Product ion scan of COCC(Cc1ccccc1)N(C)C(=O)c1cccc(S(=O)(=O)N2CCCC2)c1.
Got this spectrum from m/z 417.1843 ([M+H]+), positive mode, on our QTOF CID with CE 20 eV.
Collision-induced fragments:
385.1591	999	C21H25N2O3S+
417.1849	333	C22H29N2O4S+
269.0960	152
117.0703	74	C9H9+
238.0541	65	C11H12NO3S+
Collision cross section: 194.8
